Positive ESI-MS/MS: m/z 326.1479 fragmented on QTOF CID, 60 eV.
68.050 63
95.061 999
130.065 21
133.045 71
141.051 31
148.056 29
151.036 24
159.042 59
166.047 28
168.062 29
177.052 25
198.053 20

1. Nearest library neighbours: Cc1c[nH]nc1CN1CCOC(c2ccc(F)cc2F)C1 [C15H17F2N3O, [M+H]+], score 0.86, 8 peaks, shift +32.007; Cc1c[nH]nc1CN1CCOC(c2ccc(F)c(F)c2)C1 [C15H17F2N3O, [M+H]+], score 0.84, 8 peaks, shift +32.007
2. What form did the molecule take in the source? [M+H]+
3. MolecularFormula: C16H18F3N3O
4. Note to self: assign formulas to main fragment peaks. 159.042 C8H6F3+; 141.051 C8H7F2+; 133.045 C9H6F+; 95.061 C5H7N2+; 68.050 C4H6N+
5. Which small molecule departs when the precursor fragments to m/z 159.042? C8H13N3O
6. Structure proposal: FC(F)(F)c1cccc(C2CN(Cc3n[nH]cc3C)CCO2)c1
